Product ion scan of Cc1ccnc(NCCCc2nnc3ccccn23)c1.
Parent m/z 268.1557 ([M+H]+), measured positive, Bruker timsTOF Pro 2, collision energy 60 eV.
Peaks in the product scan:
       MZ       I %
-------------------
   66.035         9
   78.035        36
   92.050        17
   93.045       100
   93.058        25
   94.065         9
  117.058         6
  120.056         5
  121.077        13
  132.056        62
  133.065        11
  134.072         7
  160.088        50
  174.103         4
